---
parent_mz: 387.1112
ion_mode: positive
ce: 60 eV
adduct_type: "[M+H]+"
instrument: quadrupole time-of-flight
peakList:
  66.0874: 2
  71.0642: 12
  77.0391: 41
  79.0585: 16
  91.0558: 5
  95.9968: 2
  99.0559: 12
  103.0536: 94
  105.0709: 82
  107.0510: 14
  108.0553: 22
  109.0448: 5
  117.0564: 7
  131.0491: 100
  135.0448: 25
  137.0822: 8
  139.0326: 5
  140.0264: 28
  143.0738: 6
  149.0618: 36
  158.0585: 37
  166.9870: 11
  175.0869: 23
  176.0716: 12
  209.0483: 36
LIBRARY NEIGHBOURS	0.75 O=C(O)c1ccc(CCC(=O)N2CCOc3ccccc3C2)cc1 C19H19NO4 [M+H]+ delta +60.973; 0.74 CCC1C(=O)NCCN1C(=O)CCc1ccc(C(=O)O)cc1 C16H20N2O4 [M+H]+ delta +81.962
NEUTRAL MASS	386.1033
FORMULA	C20H19ClN2O4
DIAGNOSTIC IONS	77.0391 = phenyl
GROUPS	carboxylic acid; amide; lactam; benzene ring; piperazine; aryl chloride
NAME	4-{3-[2-(2-chlorophenyl)-3-oxopiperazin-1-yl]-3-oxopropyl}benzoic acid
SMILES	C(Cc1ccc(C(=O)O)cc1)C(=O)N1CCNC(=O)C1c1ccccc1Cl
